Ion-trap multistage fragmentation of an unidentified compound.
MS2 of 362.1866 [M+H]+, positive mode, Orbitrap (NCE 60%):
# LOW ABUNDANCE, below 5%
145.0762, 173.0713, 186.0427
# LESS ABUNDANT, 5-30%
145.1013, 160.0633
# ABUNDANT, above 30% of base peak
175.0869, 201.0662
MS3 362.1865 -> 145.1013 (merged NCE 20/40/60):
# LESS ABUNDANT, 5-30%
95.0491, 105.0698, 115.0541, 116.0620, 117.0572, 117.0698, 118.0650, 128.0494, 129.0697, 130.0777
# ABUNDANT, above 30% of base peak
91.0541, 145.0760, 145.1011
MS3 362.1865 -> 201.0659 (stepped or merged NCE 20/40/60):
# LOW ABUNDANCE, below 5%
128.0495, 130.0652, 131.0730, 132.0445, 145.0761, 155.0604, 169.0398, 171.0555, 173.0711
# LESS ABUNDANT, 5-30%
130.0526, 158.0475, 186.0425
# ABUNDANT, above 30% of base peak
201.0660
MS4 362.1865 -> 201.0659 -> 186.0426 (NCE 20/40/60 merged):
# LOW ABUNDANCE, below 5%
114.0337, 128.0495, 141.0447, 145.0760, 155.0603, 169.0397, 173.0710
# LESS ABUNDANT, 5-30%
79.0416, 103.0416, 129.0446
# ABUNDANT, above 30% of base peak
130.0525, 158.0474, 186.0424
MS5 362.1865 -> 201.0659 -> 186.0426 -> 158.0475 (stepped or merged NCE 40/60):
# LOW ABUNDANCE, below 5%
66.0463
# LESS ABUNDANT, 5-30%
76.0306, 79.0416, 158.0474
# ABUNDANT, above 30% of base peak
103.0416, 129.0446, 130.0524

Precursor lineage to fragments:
C22H24N3O2+ -(C11H11N3O2)-> C11H13+
C22H24N3O2+ -(C11H15N)-> C11H9N2O2+ -(CH3)-> C10H6N2O2+ -(CO)-> C9H6N2O+
FORMULA: C22H23N3O2
SMILES: Cn1c(=O)ccc2ccc(NC(=O)NC3(C)CCCc4ccccc43)cc21
